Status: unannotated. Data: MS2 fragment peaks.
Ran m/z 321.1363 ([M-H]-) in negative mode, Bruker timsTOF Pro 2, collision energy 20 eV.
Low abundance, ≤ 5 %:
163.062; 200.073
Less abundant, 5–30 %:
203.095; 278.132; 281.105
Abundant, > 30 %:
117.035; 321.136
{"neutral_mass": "322.1430", "precursor_ion": "C18H17N4O2-", "fragments": "281.105 C15H13N4O2-, 203.095 C10H11N4O-, 163.062 C7H7N4O-, 117.035 C8H5O-", "formula": "C18H18N4O2", "rdbe": "12", "groups": "amide, benzene ring, furan", "smiles": "O=C(NCc1nnc(C2CC2)n1C1CC1)c1coc2ccccc12"}
